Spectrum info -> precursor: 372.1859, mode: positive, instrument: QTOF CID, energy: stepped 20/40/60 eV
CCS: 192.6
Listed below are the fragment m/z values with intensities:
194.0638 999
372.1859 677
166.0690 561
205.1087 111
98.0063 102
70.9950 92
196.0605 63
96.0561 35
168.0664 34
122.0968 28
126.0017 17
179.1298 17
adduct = [M+H]+
neutral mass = 371.1780
candidate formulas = C19H25N5OS (+1.7 ppm), C16H23F6N3 (-2.7 ppm), C16H23F2N5O3 (+4.7 ppm), C8H22F5N9O2 (-8.2 ppm); 56 CHNOPSFCl formulas within 10 ppm
formula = C19H25N5OS
smiles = Cc1nc(C2CCCC2)sc1C(=O)N1CCC(Nc2cccnn2)CC1
name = N-[1-(2-cyclopentyl-4-methyl-1,3-thiazole-5-carbonyl)piperidin-4-yl]pyridazin-3-amine
